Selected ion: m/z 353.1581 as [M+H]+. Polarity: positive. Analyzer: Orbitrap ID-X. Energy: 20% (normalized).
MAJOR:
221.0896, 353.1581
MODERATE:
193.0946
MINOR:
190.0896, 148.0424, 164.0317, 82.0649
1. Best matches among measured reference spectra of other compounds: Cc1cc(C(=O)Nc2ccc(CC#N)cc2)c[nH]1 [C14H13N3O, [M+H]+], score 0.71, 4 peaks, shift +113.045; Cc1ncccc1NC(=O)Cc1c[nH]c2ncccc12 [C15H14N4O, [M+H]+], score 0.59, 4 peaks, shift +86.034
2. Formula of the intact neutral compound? C17H19F3N4O
3. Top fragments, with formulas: 221.0896 C9H12F3N2O+, 193.0946 C8H12F3N2+
4. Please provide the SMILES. Cc1nc2ccccc2n1C1CN(C2CCN(CC(F)(F)F)C2=O)C1
